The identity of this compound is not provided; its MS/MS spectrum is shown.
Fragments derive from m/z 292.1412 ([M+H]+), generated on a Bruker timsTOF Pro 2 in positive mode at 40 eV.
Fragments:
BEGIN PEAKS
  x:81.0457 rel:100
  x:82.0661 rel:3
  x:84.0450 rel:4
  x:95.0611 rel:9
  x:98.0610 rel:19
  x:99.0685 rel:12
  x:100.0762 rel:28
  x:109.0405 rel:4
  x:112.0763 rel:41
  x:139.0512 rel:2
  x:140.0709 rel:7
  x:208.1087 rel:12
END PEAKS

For [M+H]+ the neutral molecule weighs 292.1412 - 1.0073 = 291.1339.
Only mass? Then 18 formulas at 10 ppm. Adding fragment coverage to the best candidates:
C10H18FN5O4 -1.2 ppm, 100%
C13H17N5O3 +2.7 ppm, 100%
C8H18ClN9O +5.6 ppm, 100%
C8H15F2N9O -9.8 ppm, 99%
Candidate C13H17N5O3 preferred (+2.7 ppm, RDBE 8); candidates such as C10H18FN5O4 achieve the same coverage only with more heteroatom kinds.
Subformula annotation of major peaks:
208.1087 C10H14N3O2+, loss of C3H4N2O
140.0709 C7H10NO2+, loss of C6H8N4O
112.0763 C6H10NO+, loss of C7H8N4O2
100.0762 C5H10NO+, loss of C8H8N4O2; methylene-morpholinium
98.0610 C5H8NO+, loss of C8H10N4O2
95.0611 C5H7N2+, loss of C8H11N3O3
81.0457 C4H5N2+, loss of C9H13N3O3
Confirmed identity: 1-[(2R,3S)-2-methyl-3-(3-methyl-1,2,4-oxadiazol-5-yl)morpholin-4-yl]-2-(1H-pyrazol-1-yl)ethan-1-one, C13H17N5O3, C(=O)(Cn1cccn1)N1CCOC(C)C1c1nc(C)no1
